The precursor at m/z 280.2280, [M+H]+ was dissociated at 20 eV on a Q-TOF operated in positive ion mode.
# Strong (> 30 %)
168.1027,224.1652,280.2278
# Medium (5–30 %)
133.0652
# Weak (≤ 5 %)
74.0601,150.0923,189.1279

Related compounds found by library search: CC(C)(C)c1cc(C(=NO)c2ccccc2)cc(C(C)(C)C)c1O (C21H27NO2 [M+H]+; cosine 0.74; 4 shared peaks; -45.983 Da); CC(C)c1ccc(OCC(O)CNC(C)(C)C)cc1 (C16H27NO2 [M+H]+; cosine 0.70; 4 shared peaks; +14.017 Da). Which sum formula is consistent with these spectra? C17H29NO2. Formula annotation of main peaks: 224.1652 C13H22NO2+; 189.1279 C13H17O+; 168.1027 C9H14NO2+; 133.0652 C9H9O+; 74.0601 C3H8NO+. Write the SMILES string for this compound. CC(C)(C)NCC(O)COc1ccccc1C(C)(C)C.
